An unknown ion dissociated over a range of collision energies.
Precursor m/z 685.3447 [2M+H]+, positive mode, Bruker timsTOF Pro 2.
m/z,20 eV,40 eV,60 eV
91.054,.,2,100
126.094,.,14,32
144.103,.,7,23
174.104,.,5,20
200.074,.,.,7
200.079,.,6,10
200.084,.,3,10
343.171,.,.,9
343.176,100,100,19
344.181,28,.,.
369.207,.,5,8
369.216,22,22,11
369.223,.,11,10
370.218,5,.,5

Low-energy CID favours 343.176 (C18H23N4O3+), whereas high-energy CID favours 91.054 (C7H7+).
{"fragments": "343.176 C18H23N4O3+; 174.104 C10H12N3+; 144.103 C7H14NO2+; 91.054 C7H7+", "formula": "C18H22N4O3", "smiles": "C1CC(NC(=O)Nc2cnn(Cc3ccccc3)c2)CCC1C(=O)O"}
